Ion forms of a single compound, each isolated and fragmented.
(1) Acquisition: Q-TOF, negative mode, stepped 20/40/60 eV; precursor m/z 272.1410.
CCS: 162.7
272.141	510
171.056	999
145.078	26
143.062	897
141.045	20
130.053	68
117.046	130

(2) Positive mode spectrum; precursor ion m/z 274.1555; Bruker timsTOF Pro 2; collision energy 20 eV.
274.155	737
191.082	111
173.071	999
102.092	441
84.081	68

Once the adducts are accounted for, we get 273.1483 from 272.1410 as [M-H]-, 273.1482 from 274.1555 as [M+H]+.
1. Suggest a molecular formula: C15H19N3O2
2. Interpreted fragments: from the [M-H]- precursor, 171.056 C10H7N2O-, 143.062 C9H7N2-, 130.053 C8H6N2-, 117.046 C7H5N2-
3. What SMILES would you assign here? C1CC(O)CN(C(=O)CCc2nc3ccccc3[nH]2)C1
